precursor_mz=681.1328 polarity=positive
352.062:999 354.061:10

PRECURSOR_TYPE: [2M+Na]+
Best-fit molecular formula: C17H15NO4S
Major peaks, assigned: 352.062 C17H15NNaO4S+
MS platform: Bruker timsTOF Pro 2
Collision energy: 20 eV
Collision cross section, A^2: 243.4
